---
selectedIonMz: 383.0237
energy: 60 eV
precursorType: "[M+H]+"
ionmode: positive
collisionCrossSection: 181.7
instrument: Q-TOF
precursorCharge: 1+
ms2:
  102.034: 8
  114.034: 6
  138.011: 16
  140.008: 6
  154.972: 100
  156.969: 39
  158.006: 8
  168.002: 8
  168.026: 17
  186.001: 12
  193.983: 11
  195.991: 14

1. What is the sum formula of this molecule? C17H10ClF3N2OS
2. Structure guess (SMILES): O=C(Nc1ccccc1C(F)(F)F)c1cnc(-c2ccccc2Cl)s1
